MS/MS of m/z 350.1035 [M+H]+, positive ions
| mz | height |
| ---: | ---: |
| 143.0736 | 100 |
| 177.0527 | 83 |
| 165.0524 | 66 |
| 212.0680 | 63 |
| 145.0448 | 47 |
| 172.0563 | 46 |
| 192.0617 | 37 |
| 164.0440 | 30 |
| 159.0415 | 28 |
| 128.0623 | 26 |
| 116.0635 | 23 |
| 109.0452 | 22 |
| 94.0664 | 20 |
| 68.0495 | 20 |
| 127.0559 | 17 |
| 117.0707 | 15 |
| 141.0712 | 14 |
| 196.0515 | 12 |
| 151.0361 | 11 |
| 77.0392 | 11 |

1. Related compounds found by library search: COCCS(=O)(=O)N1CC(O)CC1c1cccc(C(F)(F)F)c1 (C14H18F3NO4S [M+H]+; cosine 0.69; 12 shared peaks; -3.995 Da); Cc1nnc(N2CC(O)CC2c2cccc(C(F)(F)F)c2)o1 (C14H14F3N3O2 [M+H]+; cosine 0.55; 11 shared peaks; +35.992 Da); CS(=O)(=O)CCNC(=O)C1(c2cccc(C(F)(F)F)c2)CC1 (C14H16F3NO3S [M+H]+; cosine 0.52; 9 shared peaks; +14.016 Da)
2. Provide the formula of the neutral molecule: C15H18F3NO3S
3. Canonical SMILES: FC(F)(F)c1ccc(C2CC(O)CN2S(=O)(=O)C2(C)CC2)cc1
4. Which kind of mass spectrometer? Bruker timsTOF Pro 2
5. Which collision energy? 60 eV
6. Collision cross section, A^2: 171.1
